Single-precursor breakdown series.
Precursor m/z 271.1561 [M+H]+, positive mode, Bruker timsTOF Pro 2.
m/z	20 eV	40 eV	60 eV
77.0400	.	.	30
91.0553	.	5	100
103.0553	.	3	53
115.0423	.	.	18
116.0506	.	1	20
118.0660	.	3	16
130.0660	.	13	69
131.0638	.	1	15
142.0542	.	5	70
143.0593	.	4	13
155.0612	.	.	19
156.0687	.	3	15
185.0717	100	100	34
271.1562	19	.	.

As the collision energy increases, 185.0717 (C11H9N2O+) gives way to 91.0553 (C7H7+) as the dominant ion.
Major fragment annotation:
185.0717 C11H9N2O+, 156.0687 C10H8N2+, 155.0612 C10H7N2+, 142.0542 C9H6N2+, 91.0553 C7H7+, 77.0400 C6H5+
Predicted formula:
C15H18N4O
Candidate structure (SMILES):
Cc1ccccc1-n1cc(C(=O)N2CCC(N)C2)cn1
